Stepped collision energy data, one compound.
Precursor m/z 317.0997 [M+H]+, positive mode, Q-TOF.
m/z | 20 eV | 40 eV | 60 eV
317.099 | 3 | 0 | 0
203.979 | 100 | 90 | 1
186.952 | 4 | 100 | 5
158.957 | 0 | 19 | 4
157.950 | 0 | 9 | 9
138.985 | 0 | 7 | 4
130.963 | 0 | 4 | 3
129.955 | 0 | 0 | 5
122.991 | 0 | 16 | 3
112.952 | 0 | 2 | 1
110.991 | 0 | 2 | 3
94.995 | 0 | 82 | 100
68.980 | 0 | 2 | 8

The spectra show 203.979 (C6H6NO3S2+) as the strongest signal at low energy, with 94.995 (C5H3S+) taking its place at high energy.
- Formula: C13H20N2O3S2
- Canonical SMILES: Cc1sc(C(=O)N(CC(C)C)C2CC2)cc1S(N)(=O)=O
